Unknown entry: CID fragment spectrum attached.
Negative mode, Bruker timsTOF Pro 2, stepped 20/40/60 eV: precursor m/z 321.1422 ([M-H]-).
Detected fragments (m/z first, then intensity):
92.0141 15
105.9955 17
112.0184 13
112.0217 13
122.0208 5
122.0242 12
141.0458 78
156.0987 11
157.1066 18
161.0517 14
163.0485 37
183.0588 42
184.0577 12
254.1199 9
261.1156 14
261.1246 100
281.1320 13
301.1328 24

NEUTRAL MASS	322.1504
FRAGMENTS	281.1320 C14H18FN2O3-, 261.1246 C14H17N2O3-, 163.0485 C6H6F3N2-, 122.0242 C6H4NO2-, 92.0141 C5H2NO-
FORMULA	C14H21F3N2O3
RDBE	4
GROUPS	amide, alcohol, pyrrolidine, trifluoromethyl
SMILES	C1C(C(F)(F)F)C(C(N)=O)CN1C(=O)CC1(O)CCCCC1
